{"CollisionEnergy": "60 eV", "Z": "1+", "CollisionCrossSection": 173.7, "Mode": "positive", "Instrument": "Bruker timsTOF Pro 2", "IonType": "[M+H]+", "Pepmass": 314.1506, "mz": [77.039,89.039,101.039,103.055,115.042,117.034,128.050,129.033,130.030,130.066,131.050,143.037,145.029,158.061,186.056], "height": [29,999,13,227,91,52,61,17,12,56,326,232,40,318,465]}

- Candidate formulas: C8H21FN7O3P (+1.8 ppm), C17H19N3O3 (+2.2 ppm), C15H21F2N3S (+2.9 ppm), C12H25F2N3S2 (-7.9 ppm); 35 CHNOPSFCl formulas within 10 ppm
- Empirical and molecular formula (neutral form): C17H19N3O3
- Which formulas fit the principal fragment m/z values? 186.056 C11H8NO2+, 158.061 C10H8NO+, 143.037 C9H5NO+
- Functional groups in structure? amide; benzene ring; pyridine; pyrrolidine
- 2D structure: CC1CN(C(=O)c2cn(C)c(=O)c3ccccc23)CC1C(N)=O
